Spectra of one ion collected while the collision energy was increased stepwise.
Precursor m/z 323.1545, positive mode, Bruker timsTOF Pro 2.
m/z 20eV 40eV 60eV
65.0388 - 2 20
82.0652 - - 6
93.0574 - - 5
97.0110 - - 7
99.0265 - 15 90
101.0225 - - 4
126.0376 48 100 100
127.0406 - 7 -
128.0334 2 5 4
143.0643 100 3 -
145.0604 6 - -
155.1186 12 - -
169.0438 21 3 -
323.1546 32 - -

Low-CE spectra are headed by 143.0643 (C6H11N2S+); high-CE spectra are headed by 126.0376 (C6H8NS+).
{"adduct": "[M+H]+", "formula": "C15H22N4O2S", "smiles": "CCc1cnc(CNC(=O)NCC2CC(=O)N(C3CC3)C2)s1"}
